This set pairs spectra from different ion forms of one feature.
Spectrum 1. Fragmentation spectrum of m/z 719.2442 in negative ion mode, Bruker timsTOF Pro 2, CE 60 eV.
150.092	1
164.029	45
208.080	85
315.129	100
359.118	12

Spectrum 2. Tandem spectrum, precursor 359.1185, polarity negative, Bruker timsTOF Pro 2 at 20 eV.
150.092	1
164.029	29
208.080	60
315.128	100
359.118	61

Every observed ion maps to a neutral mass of 360.1257 from 719.2442 as [2M-H]-; 360.1258 from 359.1185 as [M-H]-.
Question: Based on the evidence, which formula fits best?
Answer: C17H20N4O3S
Question: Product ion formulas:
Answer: from the [M-H]- precursor, 315.128 C16H19N4OS-, 164.029 C7H6N3S-
Question: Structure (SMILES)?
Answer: Cn1cc(-c2ncc(C(=O)N3C(C(=O)O)CC4CCCCC43)s2)cn1
